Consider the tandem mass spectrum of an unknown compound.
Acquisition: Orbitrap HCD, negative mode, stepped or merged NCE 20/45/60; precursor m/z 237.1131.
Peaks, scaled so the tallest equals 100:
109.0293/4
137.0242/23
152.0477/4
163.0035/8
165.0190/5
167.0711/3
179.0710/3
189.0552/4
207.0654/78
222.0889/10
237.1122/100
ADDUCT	[M-H]-
FORMULA	C13H18O4
SMILES	CCCC(=O)c1c(OC)cc(O)c(CC)c1O
NAME	Deoxyphomalone
REPORTED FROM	Leptosphaeria etheridgei
